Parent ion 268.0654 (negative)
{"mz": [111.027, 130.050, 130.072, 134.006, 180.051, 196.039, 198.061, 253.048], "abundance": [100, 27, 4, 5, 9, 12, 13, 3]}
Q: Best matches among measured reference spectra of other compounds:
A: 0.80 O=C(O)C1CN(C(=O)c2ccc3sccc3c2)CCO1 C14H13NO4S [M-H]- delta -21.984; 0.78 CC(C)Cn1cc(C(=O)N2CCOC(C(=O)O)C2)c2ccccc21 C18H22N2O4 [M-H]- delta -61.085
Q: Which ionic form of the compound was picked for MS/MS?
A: [M-H]-
Q: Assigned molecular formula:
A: C12H15NO4S
Q: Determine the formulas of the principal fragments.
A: 198.061 C9H12NO2S-; 130.050 C5H8NO3-; 111.027 C6H7S-
Q: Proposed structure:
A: Cc1cc(C(=O)N2CCOC(C(=O)O)C2)c(C)s1
Q: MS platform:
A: Bruker timsTOF Pro 2
Q: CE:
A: 40 eV
Q: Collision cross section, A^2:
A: 162.2
